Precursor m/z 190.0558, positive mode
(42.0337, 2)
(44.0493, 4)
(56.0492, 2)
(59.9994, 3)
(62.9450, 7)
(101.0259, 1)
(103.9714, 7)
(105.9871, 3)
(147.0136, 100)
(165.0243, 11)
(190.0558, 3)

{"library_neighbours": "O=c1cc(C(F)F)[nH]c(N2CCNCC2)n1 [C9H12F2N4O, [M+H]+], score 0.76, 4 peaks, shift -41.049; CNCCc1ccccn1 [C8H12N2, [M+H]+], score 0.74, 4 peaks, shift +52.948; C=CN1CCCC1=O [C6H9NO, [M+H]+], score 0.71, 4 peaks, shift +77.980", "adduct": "[M+H]+", "formula": "C6H12N3PS", "fragments": "147.0136 C4H8N2PS+, 103.9714 C2H3NPS+, 44.0493 C2H6N+", "class": "Organic acids and derivatives > Organic thiophosphoric acids and derivatives", "smiles": "S=P(N1CC1)(N1CC1)N1CC1", "name": "thiotepa", "instrument": "Orbitrap ID-X", "collision_energy": "NCE 20%"}
